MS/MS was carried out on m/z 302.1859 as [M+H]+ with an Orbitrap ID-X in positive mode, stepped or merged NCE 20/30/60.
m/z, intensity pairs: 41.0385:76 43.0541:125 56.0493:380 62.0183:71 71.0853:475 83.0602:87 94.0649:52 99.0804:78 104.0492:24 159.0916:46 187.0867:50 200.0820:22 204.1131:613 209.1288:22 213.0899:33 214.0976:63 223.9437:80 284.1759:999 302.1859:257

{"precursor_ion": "C17H24N3O2+", "fragments": "284.1759 C17H22N3O+, 204.1131 C11H14N3O+, 71.0853 C5H11+, 56.0493 C3H6N+, 43.0541 C3H7+", "neutral_losses": "H2O (water) to 284.1759", "formula": "C17H23N3O2", "smiles": "CCCC(C)C(=O)Nc1c(C)n(C)n(-c2ccccc2)c1=O"}
